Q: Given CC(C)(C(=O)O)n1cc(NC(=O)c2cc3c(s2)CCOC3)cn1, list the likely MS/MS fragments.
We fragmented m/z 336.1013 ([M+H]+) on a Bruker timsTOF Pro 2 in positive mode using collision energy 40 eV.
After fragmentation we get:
> 167.017 1000 (C8H7O2S+)
> 137.006 291 (C7H5OS+)
> 290.097 139 (C14H16N3O2S+)
> 250.065 137 (C11H12N3O2S+)
> 220.055 84 (C10H10N3OS+)
> 260.087 40 (C13H14N3OS+)
> 111.027 38 (C6H7S+)
> 110.036 32 (C4H4N3O+)
> 113.043 25 (C6H9S+)
> 109.011 24 (C6H5S+)
Ion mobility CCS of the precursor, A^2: 186.5
